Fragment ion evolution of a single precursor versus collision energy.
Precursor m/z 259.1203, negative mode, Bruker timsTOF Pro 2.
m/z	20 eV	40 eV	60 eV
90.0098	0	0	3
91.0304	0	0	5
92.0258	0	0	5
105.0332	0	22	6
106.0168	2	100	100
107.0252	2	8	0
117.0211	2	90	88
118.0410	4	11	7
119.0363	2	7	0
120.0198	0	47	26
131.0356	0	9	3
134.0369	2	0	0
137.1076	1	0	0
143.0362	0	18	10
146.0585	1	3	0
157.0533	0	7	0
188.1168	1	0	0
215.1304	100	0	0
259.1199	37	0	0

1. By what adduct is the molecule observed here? [M-H]-
2. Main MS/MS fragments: 215.1304 C12H15N4-
3. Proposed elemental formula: C13H16N4O2
4. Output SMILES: N#Cc1cncn(CC(=O)N2CCCCCC2)c1=O
